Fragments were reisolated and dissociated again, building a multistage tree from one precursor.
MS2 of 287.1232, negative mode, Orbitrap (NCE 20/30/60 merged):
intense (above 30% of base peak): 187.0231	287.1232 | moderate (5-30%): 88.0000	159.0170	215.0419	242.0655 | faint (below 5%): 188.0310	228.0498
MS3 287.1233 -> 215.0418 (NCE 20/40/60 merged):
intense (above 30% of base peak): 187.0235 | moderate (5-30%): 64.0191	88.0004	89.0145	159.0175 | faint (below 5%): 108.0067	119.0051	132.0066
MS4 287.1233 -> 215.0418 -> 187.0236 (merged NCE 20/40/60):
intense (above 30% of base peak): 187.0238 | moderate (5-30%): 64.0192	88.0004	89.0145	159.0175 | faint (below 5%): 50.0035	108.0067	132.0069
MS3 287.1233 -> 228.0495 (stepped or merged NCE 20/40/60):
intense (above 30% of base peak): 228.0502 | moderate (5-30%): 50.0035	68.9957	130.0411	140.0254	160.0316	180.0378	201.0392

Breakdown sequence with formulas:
C11H14F3N6- -(C4H10N)-> C7H4F3N5- -(CH2N)-> C6H2F3N4-
C11H14F3N6- -(C3H9N)-> C8H5F3N5-
What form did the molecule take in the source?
[M-H]-
Top-ranked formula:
C11H15F3N6
Report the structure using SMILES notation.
CCN(C)CCNc1ccc2nnc(C(F)(F)F)n2n1
